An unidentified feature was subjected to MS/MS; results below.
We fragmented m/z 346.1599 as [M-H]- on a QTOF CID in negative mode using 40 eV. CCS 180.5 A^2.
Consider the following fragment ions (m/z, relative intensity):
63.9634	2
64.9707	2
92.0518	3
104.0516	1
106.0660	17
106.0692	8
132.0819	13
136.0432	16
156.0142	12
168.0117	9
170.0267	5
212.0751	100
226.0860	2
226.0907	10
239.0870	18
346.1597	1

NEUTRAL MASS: 347.1667
FRAGMENTS: 239.0870 C11H15N2O2S-, 212.0751 C10H14NO2S-, 136.0432 C4H10NO2S-, 132.0819 C9H10N-, 106.0660 C7H8N-
FORMULA: C18H25N3O2S
SMILES: CC(NCc1ccccc1S(=O)(=O)NC(C)(C)C)c1cccnc1
NAME: N-tert-butyl-2-({[1-(pyridin-3-yl)ethyl]amino}methyl)benzene-1-sulfonamide
